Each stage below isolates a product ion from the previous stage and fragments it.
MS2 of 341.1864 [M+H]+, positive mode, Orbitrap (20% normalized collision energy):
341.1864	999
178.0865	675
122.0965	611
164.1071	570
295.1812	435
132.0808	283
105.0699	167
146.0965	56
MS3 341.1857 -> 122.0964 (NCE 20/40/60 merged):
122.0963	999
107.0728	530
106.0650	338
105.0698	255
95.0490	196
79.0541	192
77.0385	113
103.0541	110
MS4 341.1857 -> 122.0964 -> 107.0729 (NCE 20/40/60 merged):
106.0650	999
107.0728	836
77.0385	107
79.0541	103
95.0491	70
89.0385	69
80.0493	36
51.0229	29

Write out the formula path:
C20H25N2O3+ -(C12H13NO3)-> C8H12N+ -(CH3)-> C7H9N+
Q: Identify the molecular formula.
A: C20H24N2O3
Q: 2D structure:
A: Cc1ccc(C)c(NC(=O)CC(NCCc2ccccc2)C(=O)O)c1
